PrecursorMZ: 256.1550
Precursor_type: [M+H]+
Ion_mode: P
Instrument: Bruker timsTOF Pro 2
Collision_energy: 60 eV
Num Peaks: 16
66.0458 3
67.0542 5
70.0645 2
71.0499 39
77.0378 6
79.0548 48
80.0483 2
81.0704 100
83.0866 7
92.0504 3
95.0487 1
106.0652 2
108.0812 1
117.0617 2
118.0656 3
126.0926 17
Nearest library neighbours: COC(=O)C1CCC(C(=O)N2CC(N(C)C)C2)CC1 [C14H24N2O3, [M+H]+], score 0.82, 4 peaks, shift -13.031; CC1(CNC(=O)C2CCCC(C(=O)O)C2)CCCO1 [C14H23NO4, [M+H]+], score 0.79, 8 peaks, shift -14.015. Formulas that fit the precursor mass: C10H22FNO5 (-1.9 ppm), C13H21NO4 (+2.6 ppm), C8H22ClN5O2 (+6.0 ppm), C7H22N5O3P (+6.7 ppm), C13H22ClN3 (-9.8 ppm); 9 CHNOPSFCl formulas within 10 ppm. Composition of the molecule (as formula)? C13H21NO4. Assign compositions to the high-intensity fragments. 126.0926 C7H12NO+; 83.0866 C6H11+; 81.0704 C6H9+; 79.0548 C6H7+; 77.0378 C6H5+; 71.0499 C4H7O+; 67.0542 C5H7+; 66.0458 C5H6+. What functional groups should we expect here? carboxylic acid; amide. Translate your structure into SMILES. O=C(CC1CCCO1)NC1CCC(C(=O)O)CC1. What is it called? 4-{2-[(2R)-oxolan-2-yl]acetamido}cyclohexane-1-carboxylic acid.
